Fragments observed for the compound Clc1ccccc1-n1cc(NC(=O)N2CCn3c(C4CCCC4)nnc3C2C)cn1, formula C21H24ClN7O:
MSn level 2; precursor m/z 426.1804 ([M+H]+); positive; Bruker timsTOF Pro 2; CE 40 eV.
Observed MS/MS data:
70.0656 33
138.1028 58
164.1184 468
205.1450 31
207.1607 999
220.0273 51
233.1400 101
426.1809 140
CCS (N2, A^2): 203.1
